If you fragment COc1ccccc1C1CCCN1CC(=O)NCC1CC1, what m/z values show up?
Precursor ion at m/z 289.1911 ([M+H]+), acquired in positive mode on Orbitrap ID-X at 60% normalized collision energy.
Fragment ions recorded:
{"ions": [[55.0540, 127, "C4H7+"], [82.0648, 60, "C5H8N+"], [91.0539, 999, "C7H7+"], [93.0696, 133, "C7H9+"], [103.0539, 39, "C8H7+"], [105.0696, 181, "C8H9+"], [107.0489, 234, "C7H7O+"], [109.0645, 126, "C7H9O+"], [119.0489, 140, "C8H7O+"], [121.0646, 729, "C8H9O+"], [128.0618, 86, "C10H8+"], [129.0696, 122, "C10H9+"], [130.0775, 65, "C10H10+"], [131.0490, 150, "C9H7O+"], [131.0854, 62, "C10H11+"], [133.0647, 58, "C9H9O+"], [144.0569, 63, "C10H8O+"], [145.0647, 63, "C10H9O+"], [146.0725, 477, "C10H10O+"], [161.0961, 400, "C11H13O+"]]}
